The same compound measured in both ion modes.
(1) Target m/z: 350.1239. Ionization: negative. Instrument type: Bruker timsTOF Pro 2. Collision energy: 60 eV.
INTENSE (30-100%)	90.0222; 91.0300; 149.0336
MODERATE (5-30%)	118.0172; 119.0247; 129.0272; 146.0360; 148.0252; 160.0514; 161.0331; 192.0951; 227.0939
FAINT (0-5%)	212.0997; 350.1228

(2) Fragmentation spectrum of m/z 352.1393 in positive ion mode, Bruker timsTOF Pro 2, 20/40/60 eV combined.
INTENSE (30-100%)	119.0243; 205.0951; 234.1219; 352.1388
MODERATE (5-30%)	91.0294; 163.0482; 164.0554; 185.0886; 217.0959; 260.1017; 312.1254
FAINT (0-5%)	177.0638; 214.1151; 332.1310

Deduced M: 351.1312 from 350.1239 as [M-H]-; 351.1320 from 352.1393 as [M+H]+.
FORMULA	C16H16F3N5O
FRAGMENTS	from the [M+H]+ precursor, 234.1219 C10H15F3N3+, 205.0951 C9H12F3N2+, 163.0482 C6H6F3N2+, 119.0243 C6H3N2O+, 91.0294 C5H3N2+
SMILES	Cn1cc(C(F)(F)F)nc1C1CCCN(C(=O)c2c[nH]c(C#N)c2)C1
